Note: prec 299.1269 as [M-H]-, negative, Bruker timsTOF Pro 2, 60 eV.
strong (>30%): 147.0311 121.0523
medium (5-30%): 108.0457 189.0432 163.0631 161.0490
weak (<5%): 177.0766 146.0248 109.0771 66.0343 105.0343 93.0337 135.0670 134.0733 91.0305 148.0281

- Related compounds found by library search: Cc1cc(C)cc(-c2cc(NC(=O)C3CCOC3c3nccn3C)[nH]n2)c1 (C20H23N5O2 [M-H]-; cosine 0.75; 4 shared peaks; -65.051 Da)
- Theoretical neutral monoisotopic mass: 300.1335
- Assigned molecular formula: C14H16N6O2
- Note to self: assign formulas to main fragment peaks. 189.0432 C8H5N4O2-; 163.0631 C7H7N4O-; 147.0311 C6H3N4O-; 121.0523 C5H5N4-; 108.0457 C6H6NO-
- Which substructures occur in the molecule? amide, furan, pyrazole
- What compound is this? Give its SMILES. Cc1ccc(-c2nnc(NC(=O)c3c(C)nn(C)c3C)[nH]2)o1
- Name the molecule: 1,3,5-trimethyl-N-[5-(5-methylfuran-2-yl)-4H-1,2,4-triazol-3-yl]-1H-pyrazole-4-carboxamide
